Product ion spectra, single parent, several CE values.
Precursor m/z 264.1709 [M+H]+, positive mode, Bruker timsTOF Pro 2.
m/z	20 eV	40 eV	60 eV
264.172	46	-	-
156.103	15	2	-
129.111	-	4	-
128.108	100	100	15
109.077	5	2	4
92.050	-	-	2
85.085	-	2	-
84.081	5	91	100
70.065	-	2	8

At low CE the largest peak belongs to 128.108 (C7H14NO+); by high CE, 84.081 (C5H10N+) is largest.
- Major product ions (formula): 156.103 C8H14NO2+, 128.108 C7H14NO+, 84.081 C5H10N+
- What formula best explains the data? C14H21N3O2
- Connectivity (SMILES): Cc1cccc(NC(=O)C2CCCN2CCCO)n1
